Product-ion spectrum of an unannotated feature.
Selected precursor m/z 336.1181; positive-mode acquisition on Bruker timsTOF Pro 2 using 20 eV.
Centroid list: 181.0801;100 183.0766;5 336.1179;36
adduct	[M+H]+
neutral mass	335.1104
precursor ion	C16H19FN3O2S+
formula	C16H18FN3O2S
rdbe	9
groups	amide; phenol; benzene ring; pyrrolidine; thiazole; aryl fluoride
smiles	O=C(NCCc1csc(N2CCCC2)n1)c1ccc(O)cc1F
